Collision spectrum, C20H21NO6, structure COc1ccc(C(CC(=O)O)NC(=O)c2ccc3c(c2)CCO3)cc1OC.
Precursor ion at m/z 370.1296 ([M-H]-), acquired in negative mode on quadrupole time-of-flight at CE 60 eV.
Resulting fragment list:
  (119.0506,100) [C8H7O-]
  (132.0225,14) [C8H4O2-]
  (134.0251,85) [C7H4NO2-]
  (134.0392,20) [C8H6O2-]
  (148.0430,5) [C8H6NO2-]
  (149.0495,18) [C8H7NO2-]
  (151.0418,12)
  (159.0310,18)
  (162.0560,91) [C9H8NO2-]
  (208.0737,20) [C11H12O4-]
  (210.0704,14)
  (253.0916,14)
  (281.0697,75) [C16H11NO4-]
  (296.0916,12)
